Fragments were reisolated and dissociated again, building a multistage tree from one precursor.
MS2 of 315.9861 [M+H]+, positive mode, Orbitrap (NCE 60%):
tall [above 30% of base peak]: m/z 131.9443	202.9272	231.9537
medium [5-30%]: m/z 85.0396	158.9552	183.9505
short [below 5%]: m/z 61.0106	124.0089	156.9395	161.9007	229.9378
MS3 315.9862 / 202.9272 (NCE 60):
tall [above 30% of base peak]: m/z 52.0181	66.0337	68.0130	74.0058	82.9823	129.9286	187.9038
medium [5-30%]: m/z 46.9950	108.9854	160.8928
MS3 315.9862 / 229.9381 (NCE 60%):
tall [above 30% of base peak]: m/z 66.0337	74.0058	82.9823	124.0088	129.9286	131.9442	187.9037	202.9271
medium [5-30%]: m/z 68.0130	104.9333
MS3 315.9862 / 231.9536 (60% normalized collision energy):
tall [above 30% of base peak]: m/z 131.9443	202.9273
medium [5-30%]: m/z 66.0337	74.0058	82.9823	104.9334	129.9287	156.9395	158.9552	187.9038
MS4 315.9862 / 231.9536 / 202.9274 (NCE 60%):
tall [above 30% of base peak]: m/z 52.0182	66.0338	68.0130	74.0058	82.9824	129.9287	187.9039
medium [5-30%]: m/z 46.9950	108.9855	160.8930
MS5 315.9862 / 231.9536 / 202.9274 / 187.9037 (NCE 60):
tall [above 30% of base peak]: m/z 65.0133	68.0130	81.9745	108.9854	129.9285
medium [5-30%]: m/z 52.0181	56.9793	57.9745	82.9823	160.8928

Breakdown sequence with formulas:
C9H11BrN5OS+, minus C4H7N3O gives C5H4BrN2S+
C9H11BrN5OS+, minus C3H6N2O gives C6H5BrN3S+
C9H11BrN5OS+, minus C3H4N2O gives C6H7BrN3S+, minus CH3N gives C5H4BrN2S+, minus CH3 gives C4HBrN2S+
{"formula": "C9H10BrN5OS", "smiles": "CSc1ncc(Br)c(NCc2nnc(C)o2)n1"}
